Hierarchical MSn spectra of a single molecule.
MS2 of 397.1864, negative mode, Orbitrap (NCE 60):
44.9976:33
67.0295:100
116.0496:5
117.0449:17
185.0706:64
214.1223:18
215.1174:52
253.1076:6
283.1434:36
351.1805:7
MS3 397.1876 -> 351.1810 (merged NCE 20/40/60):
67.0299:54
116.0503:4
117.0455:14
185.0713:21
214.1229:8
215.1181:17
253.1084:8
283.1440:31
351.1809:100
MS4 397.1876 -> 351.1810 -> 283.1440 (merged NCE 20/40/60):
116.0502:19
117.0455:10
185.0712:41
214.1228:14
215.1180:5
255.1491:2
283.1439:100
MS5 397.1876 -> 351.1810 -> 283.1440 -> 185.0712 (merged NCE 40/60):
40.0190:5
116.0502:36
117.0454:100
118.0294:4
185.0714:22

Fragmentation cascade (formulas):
C21H25N4O4- -(CH2O2)-> C20H23N4O2- -(C3H4N2)-> C17H19N2O2- -(C6H10O)-> C11H9N2O-
{"adduct": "[M+HCOO]-", "formula": "C20H24N4O2", "smiles": "n1c(-c2ccc(NC(=O)CC(C)(C)C)cc2)oc(C)c1Cn1cccn1", "name": "3,3-DIMETHYL-N-(4-{5-METHYL-4-[(1H-PYRAZOL-1-YL)METHYL]-1,3-OXAZOL-2-YL}PHENYL)BUTANAMIDE"}
